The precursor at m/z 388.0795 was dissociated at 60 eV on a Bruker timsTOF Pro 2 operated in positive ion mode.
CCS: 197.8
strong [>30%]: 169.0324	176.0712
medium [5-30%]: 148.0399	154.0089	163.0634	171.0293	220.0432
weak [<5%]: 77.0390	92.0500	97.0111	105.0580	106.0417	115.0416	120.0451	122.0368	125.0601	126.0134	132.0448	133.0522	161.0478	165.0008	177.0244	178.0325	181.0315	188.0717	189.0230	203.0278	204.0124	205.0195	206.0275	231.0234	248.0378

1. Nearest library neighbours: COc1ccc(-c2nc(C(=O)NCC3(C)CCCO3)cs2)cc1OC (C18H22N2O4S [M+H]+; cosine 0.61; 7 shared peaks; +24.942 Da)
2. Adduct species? [M+H]+
3. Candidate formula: C18H17N3O3S2
4. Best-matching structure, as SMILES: c1c(-c2nc(C(=O)Nc3nc4c(s3)CCC4)cs2)ccc(OC)c1OC
